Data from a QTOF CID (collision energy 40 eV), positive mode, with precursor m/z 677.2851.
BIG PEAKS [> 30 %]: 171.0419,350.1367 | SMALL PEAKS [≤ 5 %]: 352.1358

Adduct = [2M+Na]+
Formula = C19H21NO4
Fragments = 350.1367 C19H21NNaO4+; 171.0419 C9H8NaO2+
Rdbe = 10
Smiles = CCc1ccc(C(=O)N(C)CC2COc3ccccc3O2)c(O)c1
